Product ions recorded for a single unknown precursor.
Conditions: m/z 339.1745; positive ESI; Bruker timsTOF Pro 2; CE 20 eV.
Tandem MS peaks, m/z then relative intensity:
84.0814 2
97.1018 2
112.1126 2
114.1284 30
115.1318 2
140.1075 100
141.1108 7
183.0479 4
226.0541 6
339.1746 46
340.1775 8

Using [M+H]+, the arithmetic 339.1745 - 1.0073 gives 338.1672 Da for M.
Taking C17H26N2O3S from the 43 candidates at 10 ppm (+2.4 ppm error, RDBE 6).
Fragment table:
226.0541 C10H12NO3S+, loss of C7H15N
183.0479 C9H11O2S+, loss of C8H16N2O
140.1075 C8H14NO+, loss of C9H13NO2S
114.1284 C7H16N+, loss of C10H11NO3S
Substructure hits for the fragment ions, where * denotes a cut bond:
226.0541 *C(=O)NCCCS(=O)(=O)c1ccccc1
183.0479 *CCCS(=O)(=O)c1ccccc1
140.1075 *C(=O)N1CCCC(CC)C1
114.1284 *N1CCCC(CC)C1
Our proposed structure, CCC1CCCN(C(=O)NCCCS(=O)(=O)c2ccccc2)C1, matches the formula C17H26N2O3S.
